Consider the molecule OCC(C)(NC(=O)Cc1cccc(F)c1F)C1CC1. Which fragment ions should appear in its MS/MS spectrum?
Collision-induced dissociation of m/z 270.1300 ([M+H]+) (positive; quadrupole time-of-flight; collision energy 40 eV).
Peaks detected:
127.036 ... 100 "C7H5F2+"
172.057 ... 21 "C8H8F2NO+"
81.071 ... 10 "C6H9+"
79.055 ... 5
129.051 ... 3 "C7H7F2+"
CCS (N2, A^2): 155.6
